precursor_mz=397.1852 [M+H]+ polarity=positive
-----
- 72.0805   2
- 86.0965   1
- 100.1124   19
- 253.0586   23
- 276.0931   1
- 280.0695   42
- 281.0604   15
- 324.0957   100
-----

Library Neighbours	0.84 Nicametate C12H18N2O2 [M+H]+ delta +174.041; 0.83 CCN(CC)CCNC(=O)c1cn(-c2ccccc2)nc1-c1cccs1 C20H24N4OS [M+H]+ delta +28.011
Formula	C19H23F3N4O2
Smiles	CCN(CC)CCNC(=O)c1nn(-c2ccccc2C(F)(F)F)c(C)cc1=O
Instrument	Bruker timsTOF Pro 2
Collision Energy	40 eV
Ccs	190.1
